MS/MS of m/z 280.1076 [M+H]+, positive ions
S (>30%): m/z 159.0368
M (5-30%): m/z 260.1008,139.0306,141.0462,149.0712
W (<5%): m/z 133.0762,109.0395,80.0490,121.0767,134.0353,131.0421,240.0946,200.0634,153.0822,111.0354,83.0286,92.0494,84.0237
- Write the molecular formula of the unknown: C11H13F4N3O
- What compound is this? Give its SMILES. Cn1ncc(C(=O)N(CC(F)F)C2CC2)c1C(F)F
- Instrument: Bruker timsTOF Pro 2
- Which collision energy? stepped 20/40/60 eV
- Collision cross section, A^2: 151.2
